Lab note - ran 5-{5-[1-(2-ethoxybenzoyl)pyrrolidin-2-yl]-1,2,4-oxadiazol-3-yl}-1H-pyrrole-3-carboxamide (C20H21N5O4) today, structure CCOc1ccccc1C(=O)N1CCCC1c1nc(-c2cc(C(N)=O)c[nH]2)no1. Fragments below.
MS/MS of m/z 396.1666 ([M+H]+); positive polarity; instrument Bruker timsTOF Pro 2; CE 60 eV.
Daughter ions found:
77.0394: 5
91.0551: 8
93.0343: 17
93.0705: 7
103.0550: 14
121.0290: 100
121.0658: 34
131.0501: 19
149.0599: 5
